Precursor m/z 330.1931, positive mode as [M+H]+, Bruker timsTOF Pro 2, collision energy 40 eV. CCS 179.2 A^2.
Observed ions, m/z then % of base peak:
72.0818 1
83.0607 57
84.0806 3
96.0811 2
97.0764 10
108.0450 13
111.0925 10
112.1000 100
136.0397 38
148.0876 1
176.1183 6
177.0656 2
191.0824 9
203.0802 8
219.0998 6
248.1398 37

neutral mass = 329.1852
precursor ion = C17H24N5O2+
fragments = 248.1398 C13H18N3O2+; 191.0824 C10H11N2O2+; 136.0397 C7H6NO2+; 112.1000 C6H12N2+; 111.0925 C6H11N2+; 108.0450 C6H6NO+; 97.0764 C5H9N2+; 83.0607 C4H7N2+
formula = C17H23N5O2
rdbe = 9
groups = amide; phenol; tertiary amine; pyridine; piperazine; imidazole
smiles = CCN1CCN(C(=O)c2cc(C)nc(O)c2)CC1c1nccn1C
